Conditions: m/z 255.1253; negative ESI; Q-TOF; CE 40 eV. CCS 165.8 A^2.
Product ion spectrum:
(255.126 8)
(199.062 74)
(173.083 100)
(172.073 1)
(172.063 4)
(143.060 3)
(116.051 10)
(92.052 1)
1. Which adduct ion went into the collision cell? [M-H]-
2. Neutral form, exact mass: 256.1324
3. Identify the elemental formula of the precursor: C14H15N4O-
4. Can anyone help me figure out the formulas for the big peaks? 199.062 C10H7N4O-, 173.083 C9H9N4-, 143.060 C9H7N2-
5. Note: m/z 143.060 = C9H7N2-
6. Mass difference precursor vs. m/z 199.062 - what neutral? C4H8
7. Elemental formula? C14H16N4O
8. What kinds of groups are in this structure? amide; pyridine; pyrazole
9. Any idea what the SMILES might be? Cc1cc(-c2cc(NC(=O)C3(C)CC3)[nH]n2)ccn1
